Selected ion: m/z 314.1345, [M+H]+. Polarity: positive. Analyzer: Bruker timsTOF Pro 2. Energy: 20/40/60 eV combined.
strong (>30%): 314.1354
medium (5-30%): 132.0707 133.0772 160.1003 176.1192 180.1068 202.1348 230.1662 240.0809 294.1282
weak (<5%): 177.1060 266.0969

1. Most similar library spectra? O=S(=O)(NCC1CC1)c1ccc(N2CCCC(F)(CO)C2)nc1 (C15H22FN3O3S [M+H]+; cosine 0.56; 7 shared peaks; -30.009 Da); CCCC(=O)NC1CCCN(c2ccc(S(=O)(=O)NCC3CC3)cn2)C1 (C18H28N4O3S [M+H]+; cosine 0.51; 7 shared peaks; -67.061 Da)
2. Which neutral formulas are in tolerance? C11H21F2N3O3S (+0.2 ppm), C14H20FN3O2S (+3.8 ppm), C12H22F2NO4P (+5.7 ppm); 36 CHNOPSFCl formulas within 10 ppm
3. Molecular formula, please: C14H20FN3O2S
4. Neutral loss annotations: FH (hydrogen fluoride) to 294.1282
5. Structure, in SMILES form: O=S(=O)(c1ccnc(N2CCCC(F)C2)c1)N1CCCC1
